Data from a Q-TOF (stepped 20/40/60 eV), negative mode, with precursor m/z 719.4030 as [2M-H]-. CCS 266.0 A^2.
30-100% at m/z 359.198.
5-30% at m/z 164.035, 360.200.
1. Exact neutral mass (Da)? 360.2049
2. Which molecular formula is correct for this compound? C20H28N2O4
3. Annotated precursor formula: C40H55N4O8-
4. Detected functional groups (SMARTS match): amide; pyridine; morpholine
5. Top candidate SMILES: Cc1cc(O)cc(=O)n1CC(=O)N1CC(C)(C)OC2(CC3CCC2C3)C1
